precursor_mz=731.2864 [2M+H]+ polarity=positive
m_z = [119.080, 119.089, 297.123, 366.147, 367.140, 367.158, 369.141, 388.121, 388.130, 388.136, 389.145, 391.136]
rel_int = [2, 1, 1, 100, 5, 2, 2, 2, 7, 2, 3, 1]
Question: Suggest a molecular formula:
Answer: C17H23N3O4S
Question: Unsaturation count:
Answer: 8
Question: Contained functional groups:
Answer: sulfonamide; benzene ring; morpholine
Question: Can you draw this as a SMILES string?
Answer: Cc1ccccc1C(C)Cc1nnc(C2CN(S(C)(=O)=O)CCO2)o1
Question: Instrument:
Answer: Bruker timsTOF Pro 2
Question: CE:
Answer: 40 eV
